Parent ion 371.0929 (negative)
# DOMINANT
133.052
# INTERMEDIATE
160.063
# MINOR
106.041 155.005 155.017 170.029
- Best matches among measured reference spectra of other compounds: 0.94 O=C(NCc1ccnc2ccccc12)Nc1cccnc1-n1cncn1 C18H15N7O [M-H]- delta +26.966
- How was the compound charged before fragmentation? [M-H]-
- Which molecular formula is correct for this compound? C16H16N6O3S
- Structure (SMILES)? CS(=O)(=O)c1ccc(CNC(=O)Nc2cccnc2-n2cncn2)cc1
- Instrument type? Bruker timsTOF Pro 2
- Collision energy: 40 eV
- Collision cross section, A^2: 182.8
